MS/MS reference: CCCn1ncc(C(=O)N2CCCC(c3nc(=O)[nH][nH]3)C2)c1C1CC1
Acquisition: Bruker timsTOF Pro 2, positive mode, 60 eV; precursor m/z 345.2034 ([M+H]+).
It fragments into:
strong (>30%): 107.0609 [C6H7N2+] 80.0495 [C5H6N+]
medium (5-30%): 149.1077 [C9H13N2+] 135.0558 [C7H7N2O+]
weak (<5%): 177.1022 [C10H13N2O+] 168.0839 140.0540 108.0450 [C6H6NO+] 105.0441 [C6H5N2+] 90.0342 [C6H4N+] 81.0452 67.0417 [C4H5N+]
